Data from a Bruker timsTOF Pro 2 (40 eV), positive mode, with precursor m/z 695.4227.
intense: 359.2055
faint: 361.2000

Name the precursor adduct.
[2M+Na]+
Which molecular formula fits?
C17H28N4O3
Determine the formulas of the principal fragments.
359.2055 C17H28N4NaO3+
